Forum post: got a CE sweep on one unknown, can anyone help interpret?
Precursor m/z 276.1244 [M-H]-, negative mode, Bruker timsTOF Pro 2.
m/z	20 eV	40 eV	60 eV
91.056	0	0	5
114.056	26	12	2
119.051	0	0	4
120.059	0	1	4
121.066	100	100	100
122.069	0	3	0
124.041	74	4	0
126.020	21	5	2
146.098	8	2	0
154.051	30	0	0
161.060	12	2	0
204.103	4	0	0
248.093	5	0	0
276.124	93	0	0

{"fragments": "161.060 C10H9O2-, 154.051 C7H8NO3-, 126.020 C5H4NO3-, 124.041 C6H6NO2-, 121.066 C8H9O-, 114.056 C5H8NO2-", "formula": "C15H19NO4", "smiles": "Cc1ccc(OCC(=O)NC2(C(=O)O)CCC2)c(C)c1"}
